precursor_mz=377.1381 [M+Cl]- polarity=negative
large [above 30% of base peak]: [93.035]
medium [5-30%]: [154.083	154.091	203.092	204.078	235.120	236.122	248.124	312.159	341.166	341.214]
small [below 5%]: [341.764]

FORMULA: C18H22N4O3
SMILES: O=C(NCc1nc(COc2ccccc2)n[nH]1)C1CC12CCOCC2
INSTRUMENT: Bruker timsTOF Pro 2
COLLISION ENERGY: 40 eV
CCS: 196.1
